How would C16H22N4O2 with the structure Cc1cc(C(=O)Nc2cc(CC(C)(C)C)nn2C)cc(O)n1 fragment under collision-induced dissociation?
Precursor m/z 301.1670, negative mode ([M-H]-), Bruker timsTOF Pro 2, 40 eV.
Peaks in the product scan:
108.0448|100 <C6H6NO->,244.0958|81 <C12H12N4O2->,301.1673|60 <C16H21N4O2->,229.0731|44 <C11H9N4O2->,80.0497|36 <C5H6N->,107.0358|8,192.1149|7 <C10H14N3O->,162.0436|6,135.0436|6,201.0667|5,243.0876|3 <C12H11N4O2->,161.0358|2
Ion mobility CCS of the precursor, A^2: 244.1
